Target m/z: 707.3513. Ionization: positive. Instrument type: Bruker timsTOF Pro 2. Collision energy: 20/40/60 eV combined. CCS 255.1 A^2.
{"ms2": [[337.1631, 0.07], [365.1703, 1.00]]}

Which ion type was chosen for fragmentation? [2M+Na]+
What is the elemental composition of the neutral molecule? C17H22N6O2
Formula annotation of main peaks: 365.1703 C17H22N6NaO2+
